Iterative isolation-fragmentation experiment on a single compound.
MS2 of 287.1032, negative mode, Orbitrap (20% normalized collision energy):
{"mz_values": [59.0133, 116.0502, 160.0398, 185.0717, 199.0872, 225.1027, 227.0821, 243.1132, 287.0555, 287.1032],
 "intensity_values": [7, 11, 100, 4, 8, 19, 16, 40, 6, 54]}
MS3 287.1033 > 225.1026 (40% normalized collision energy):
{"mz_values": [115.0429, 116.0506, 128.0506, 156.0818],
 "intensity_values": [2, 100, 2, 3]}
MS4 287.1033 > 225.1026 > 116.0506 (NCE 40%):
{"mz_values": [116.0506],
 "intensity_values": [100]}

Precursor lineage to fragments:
C15H15N2O4- -(CH2O3)-> C14H13N2O- -(C6H7NO)-> C8H6N-
Adduct	[M-H]-
Formula	C15H16N2O4
Smiles	O=C(O)CC1CN(C(=O)c2cc3ccccc3[nH]2)CCO1
